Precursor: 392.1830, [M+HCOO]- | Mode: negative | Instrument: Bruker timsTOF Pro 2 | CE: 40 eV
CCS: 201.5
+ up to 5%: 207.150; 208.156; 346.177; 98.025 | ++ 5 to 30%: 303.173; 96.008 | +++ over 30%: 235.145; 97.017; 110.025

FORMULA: C18H25N3O4
RDBE: 8
GROUPS: amide; alcohol; tertiary amine; furan
SMILES: O=C(N)c1ccc(C(=O)NCC2(O)CN(CC3CCC4CC4C3)C2)o1
